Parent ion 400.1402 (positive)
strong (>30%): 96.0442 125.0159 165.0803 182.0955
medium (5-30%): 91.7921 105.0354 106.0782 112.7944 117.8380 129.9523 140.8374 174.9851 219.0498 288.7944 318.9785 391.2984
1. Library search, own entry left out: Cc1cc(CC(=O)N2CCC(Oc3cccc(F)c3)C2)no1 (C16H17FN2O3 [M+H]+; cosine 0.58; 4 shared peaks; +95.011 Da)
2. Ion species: [M+Na]+
3. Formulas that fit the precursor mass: C19H24ClN3O3 (+1.0 ppm), C15H28ClF3NO2P (+3.1 ppm), C11H25F2N5O5S (-9.2 ppm); 96 CHNOPSFCl formulas within 10 ppm
4. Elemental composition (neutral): C19H24ClN3O3
5. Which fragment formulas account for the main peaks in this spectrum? 125.0159 C7H6Cl+, 106.0782 C8H10+, 105.0354 C7H5O+, 96.0442 C5H6NO+
6. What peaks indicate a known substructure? 125.0159 = chlorobenzyl
7. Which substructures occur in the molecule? amide; benzene ring; aryl chloride
8. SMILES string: CC(C)(C)c1noc(CCC(=O)NC2CCCOc3cc(Cl)ccc32)n1
9. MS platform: Bruker timsTOF Pro 2
10. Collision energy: 60 eV
11. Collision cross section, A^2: 272.0
